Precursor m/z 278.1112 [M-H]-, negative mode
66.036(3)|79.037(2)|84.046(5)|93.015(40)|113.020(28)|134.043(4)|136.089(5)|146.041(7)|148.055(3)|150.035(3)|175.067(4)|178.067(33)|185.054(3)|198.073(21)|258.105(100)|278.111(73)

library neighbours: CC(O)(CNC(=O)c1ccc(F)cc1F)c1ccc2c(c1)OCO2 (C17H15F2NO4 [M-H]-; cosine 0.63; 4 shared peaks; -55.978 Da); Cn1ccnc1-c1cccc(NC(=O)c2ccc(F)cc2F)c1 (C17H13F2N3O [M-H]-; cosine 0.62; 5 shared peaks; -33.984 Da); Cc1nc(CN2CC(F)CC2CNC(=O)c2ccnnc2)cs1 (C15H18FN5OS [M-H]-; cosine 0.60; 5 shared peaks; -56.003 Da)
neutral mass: 279.1183
formula: C14H15F2N3O
precursor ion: C14H14F2N3O-
groups: tertiary amine, benzene ring, morpholine, imidazole, aryl fluoride
name: 2-(2,4-difluorophenyl)-4-[(1H-imidazol-4-yl)methyl]morpholine
smiles: Fc1ccc(C2CN(Cc3c[nH]cn3)CCO2)c(F)c1
instrument: Bruker timsTOF Pro 2
collision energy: stepped 20/40/60 eV
ccs: 164.2
